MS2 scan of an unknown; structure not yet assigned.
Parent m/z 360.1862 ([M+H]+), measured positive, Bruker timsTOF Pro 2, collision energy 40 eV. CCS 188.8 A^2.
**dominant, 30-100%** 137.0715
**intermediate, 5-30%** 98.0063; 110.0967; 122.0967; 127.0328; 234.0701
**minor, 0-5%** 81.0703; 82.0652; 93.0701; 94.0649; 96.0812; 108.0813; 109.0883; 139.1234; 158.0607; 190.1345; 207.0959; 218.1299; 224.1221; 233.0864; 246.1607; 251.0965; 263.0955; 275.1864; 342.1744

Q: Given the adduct [M+H]+, what is the neutral mass? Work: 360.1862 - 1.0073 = 359.1789 Da.
Formula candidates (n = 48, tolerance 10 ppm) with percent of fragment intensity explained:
C15H26FN5O2S -0.6 ppm, 90%
C16H30N3O2PS -2.0 ppm, 87%
C18H25N5OS +2.6 ppm, 96%
C17H27ClFN3O2 +3.7 ppm, 87%
Formula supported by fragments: C18H25N5OS, +2.6 ppm, RDBE 9.
Annotated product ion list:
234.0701 C11H12N3OS+, loss of C7H14N2
137.0715 C7H9N2O+, loss of C11H17N3S
127.0328 C5H7N2S+, loss of C13H19N3O
122.0967 C8H12N+, loss of C10H14N4OS
110.0967 C7H12N+, loss of C11H14N4OS
98.0063 C4H4NS+, loss of C14H22N4O
96.0812 C6H10N+, loss of C12H16N4OS
Bond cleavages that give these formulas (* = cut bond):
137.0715 *C(=O)c1cc(CCC)n[nH]1
110.0967 *C1CC12CCNCC2
98.0063 *Cc1nccs1
96.0812 *CC1(*)CCNCC1
Note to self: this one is CCCc1cc(C(=O)N(Cc2nccs2)C2CC23CCNCC3)[nH]n1, C18H25N5OS.
